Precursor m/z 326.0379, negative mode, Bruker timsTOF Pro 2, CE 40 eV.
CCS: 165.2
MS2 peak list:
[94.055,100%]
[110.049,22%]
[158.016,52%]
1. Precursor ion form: [M-H]-
2. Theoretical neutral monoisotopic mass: 327.0444
3. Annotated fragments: 94.055 C5H6N2-
4. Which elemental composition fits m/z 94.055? C5H6N2-
5. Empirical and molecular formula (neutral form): C13H14ClN3O3S
6. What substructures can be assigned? aniline nitrogen; sulfonamide; benzene ring; pyrazole; aryl chloride
7. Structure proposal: Cc1n[nH]c(C)c1S(=O)(=O)N1CCOc2ccc(Cl)cc21
8. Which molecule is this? 6-chloro-4-[(3,5-dimethyl-1H-pyrazol-4-yl)sulfonyl]-3,4-dihydro-2H-1,4-benzoxazine
